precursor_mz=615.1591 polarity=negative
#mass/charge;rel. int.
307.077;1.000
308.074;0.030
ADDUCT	[2M-H]-
FORMULA	C14H16N2O4S
RDBE	8
INSTRUMENT	Bruker timsTOF Pro 2
COLLISION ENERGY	20 eV
CCS	228.9
